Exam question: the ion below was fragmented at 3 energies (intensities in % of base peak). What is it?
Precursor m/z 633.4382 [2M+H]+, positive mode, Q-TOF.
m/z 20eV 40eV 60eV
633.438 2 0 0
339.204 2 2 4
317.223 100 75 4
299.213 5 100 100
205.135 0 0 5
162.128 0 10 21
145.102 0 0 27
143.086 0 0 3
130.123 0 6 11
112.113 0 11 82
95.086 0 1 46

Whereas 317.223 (C19H29N2O2+) is the most intense fragment under gentle conditions, 299.213 (C19H27N2O+) prevails under harsh ones.
Which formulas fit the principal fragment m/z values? 317.223 C19H29N2O2+; 299.213 C19H27N2O+; 162.128 C11H16N+; 145.102 C11H13+; 130.123 C7H16NO+; 112.113 C7H14N+; 95.086 C7H11+
Anyone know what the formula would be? C19H28N2O2
Structure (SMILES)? CC1(CNC(=O)NCC2CCCC(O)C2)Cc2ccccc2C1
